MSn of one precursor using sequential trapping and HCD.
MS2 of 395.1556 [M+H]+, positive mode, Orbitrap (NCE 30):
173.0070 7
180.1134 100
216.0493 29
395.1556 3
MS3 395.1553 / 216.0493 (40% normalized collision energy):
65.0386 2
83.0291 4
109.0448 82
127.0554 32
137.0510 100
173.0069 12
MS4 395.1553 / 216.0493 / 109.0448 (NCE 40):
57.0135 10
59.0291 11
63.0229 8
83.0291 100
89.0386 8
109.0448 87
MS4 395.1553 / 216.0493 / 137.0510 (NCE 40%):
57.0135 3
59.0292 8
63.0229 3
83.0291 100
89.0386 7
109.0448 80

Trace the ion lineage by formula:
C18H24FN4O3S+, minus C9H13N3O gives C9H11FNO2S+, minus C2H5NO2S gives C7H6F+
Candidate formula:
C18H23FN4O3S
Q: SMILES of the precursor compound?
Cc1cc(S(=O)(=O)NCCOc2cc(N3CCCCC3)ncn2)ccc1F
